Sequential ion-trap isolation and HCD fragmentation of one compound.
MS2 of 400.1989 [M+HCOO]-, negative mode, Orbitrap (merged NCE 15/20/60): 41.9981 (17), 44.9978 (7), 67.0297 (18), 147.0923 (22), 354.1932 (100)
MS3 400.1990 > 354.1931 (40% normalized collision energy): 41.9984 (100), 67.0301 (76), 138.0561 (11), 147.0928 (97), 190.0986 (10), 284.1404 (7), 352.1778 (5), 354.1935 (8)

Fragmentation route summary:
C20H26N5O4- -(CH2O2)-> C19H24N5O2-
Chemical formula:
C19H25N5O2
Elucidated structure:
Cc1nc(C2CC2)nc(C)c1C(=O)NC1CC(Cn2cccn2)CC1O
